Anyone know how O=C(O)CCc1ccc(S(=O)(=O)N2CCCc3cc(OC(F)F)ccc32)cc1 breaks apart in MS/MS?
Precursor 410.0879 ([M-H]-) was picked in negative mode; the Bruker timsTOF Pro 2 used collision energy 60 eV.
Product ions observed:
mz,intensity,formula
76.032,10,C6H4-
103.056,42,C8H7-
104.063,12,C8H8-
119.050,17,C8H7O-
139.994,40,C6H4O2S-
147.069,10,C9H9NO-
148.052,11,C9H8O2-
149.060,4,C9H9O2-
167.017,100,C8H7O2S-
198.073,20,
CCS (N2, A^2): 178.0
